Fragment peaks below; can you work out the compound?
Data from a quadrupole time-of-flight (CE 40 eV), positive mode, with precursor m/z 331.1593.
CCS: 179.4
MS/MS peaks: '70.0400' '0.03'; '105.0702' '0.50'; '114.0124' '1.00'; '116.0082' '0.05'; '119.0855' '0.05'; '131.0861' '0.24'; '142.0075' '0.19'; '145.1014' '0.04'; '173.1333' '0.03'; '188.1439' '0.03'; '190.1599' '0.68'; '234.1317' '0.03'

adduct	[M+H]+
formula	C17H22N4OS
smiles	Cc1ccc(CC2CCCN(C(=O)CSc3nnc[nH]3)C2)cc1
name	1-{3-[(4-methylphenyl)methyl]piperidin-1-yl}-2-(4H-1,2,4-triazol-3-ylsulfanyl)ethan-1-one
